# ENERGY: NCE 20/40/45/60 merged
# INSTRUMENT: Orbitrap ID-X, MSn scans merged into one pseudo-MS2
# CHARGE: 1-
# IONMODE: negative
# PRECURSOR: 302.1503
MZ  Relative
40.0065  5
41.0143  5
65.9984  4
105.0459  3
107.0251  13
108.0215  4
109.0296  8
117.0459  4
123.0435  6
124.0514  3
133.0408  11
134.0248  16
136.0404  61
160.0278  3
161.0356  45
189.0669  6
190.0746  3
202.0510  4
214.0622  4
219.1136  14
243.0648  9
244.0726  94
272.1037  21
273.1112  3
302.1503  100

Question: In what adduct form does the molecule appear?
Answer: [M-H]-
Question: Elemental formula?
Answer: C16H21N3O3
Question: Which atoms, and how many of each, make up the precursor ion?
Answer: C16H20N3O3-
Question: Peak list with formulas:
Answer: 273.1112 C14H15N3O3-, 272.1037 C14H14N3O3-, 244.0726 C12H10N3O3-, 243.0648 C12H9N3O3-, 214.0622 C11H8N3O2-, 124.0514 C5H6N3O-, 123.0435 C5H5N3O-, 107.0251 C5H3N2O-
Question: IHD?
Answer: 8
Question: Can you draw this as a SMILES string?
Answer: CCOc1ccc(CNc2nc(=O)cc(C)[nH]2)cc1OCC
